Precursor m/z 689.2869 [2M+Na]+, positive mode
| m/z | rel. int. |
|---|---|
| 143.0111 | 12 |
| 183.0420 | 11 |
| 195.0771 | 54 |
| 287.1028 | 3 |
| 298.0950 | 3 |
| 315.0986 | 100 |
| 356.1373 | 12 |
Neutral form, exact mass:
333.1477
Elemental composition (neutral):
C20H19N3O2
Give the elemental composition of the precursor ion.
C40H38N6NaO4+
What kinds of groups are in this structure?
amide, benzene ring, pyrazole
Resolved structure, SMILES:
C=CCOc1ccccc1C(=O)Nc1nn(-c2ccccc2)cc1C
Instrument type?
Bruker timsTOF Pro 2
CE:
60 eV
Collision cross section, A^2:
258.0
